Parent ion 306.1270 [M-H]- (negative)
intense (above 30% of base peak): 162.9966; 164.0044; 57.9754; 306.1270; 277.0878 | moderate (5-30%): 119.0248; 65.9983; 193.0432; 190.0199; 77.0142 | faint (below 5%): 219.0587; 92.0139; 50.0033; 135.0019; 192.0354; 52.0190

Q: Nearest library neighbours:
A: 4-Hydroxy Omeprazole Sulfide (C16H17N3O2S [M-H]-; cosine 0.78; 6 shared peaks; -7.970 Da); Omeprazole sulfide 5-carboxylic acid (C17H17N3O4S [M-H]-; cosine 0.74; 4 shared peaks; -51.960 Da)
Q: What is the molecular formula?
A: C15H21N3O2S
Q: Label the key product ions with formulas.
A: 277.0878 C13H15N3O2S-, 193.0432 C9H9N2OS-, 190.0199 C9H6N2OS-, 164.0044 C7H4N2OS-, 162.9966 C7H3N2OS-
Q: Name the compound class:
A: Organoheterocyclic compounds / Benzimidazoles
Q: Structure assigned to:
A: Fabomotizole
Q: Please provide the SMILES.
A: CCOc1ccc2nc(SCCN3CCOCC3)[nH]c2c1
Q: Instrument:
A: Orbitrap ID-X, MSn scans merged into one pseudo-MS2
Q: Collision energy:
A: merged NCE 20/30/40/60
